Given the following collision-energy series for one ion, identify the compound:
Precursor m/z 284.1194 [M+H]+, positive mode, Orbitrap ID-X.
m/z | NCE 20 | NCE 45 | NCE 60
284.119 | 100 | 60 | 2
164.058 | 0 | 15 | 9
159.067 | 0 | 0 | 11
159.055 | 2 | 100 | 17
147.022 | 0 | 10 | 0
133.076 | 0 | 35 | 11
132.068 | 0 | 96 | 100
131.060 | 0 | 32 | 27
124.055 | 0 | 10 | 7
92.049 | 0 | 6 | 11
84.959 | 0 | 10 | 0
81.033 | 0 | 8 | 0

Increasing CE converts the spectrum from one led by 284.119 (C16H15FN3O+) to one led by 132.068 (C8H8N2+).
- Label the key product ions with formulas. 159.055 C9H7N2O+, 133.076 C8H9N2+, 132.068 C8H8N2+, 131.060 C8H7N2+, 124.055 C7H7FN+, 92.049 C6H6N+
- Chemical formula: C16H14FN3O
- Canonical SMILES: Cc1ccc(F)cc1NC(=O)c1ccc2c(c1)ncn2C
